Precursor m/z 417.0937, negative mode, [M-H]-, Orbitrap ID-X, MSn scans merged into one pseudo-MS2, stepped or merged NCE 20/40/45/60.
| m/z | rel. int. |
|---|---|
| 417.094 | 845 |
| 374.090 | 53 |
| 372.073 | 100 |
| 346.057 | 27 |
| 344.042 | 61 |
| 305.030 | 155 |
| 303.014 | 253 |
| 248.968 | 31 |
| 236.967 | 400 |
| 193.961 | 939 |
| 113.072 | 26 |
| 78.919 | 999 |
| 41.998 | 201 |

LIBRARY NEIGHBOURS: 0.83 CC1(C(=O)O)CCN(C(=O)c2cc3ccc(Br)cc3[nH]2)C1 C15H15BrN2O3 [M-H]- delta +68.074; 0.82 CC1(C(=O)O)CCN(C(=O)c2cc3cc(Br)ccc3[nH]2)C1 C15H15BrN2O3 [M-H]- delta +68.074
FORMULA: C19H23BrN4O2
FRAGMENTS: 236.967 C9H6BrN2O-; 193.961 C8H5BrN-; 78.919 Br-
GROUPS: amide, tertiary amine, benzene ring, indole, piperidine, pyrrolidine, aryl bromide
SMILES: NC(=O)C1CCCN1C1CCN(C(=O)c2cc3c(Br)cccc3[nH]2)CC1
